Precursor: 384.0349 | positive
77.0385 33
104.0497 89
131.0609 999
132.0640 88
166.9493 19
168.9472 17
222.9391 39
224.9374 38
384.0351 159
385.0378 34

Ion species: [M+H]+
Chemical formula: C18H14BrN3O2
Product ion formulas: 222.9391 C9H4BrO2+, 131.0609 C8H7N2+, 77.0385 C6H5+
SMILES: CN(Cc1nc2ccccc2[nH]1)C(=O)c1cc2cccc(Br)c2o1
MS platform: Bruker timsTOF Pro 2
Which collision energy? stepped 20/40/60 eV
Collision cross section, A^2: 185.1
